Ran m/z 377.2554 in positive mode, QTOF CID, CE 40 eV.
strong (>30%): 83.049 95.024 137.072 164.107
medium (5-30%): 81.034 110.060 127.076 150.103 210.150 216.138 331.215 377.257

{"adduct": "[M+H]+", "formula": "C20H32N4O3", "smiles": "CCOCC1(C(=O)N2CCCC(N(C)C(=O)c3ccn(C(C)C)n3)C2)CC1"}
